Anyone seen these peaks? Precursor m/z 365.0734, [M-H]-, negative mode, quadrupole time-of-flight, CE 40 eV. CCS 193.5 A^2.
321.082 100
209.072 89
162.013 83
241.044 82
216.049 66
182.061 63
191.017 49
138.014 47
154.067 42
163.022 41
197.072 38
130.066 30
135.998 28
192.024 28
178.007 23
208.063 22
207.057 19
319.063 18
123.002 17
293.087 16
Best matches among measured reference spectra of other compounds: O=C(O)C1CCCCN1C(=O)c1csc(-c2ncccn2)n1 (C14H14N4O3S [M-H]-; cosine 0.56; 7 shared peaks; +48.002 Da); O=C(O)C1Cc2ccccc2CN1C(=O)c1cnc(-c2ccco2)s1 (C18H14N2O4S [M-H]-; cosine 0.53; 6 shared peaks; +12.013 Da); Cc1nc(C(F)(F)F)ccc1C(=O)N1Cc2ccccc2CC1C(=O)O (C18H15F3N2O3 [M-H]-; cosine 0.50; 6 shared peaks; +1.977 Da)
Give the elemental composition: C18H14N4O3S
Peak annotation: 321.082 C17H13N4OS-, 241.044 C13H9N2OS-, 162.013 C7H4N3S-
Determine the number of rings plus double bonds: 14
Structure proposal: O=C(O)C1Cc2ccccc2CN1C(=O)c1csc(-c2ncccn2)n1
